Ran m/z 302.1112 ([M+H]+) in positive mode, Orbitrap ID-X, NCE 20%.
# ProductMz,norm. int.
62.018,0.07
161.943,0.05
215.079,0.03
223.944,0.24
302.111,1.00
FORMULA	C13H14F3N3O2
SMILES	O=C1OCCN1C1CCN(c2cccc(C(F)(F)F)n2)C1
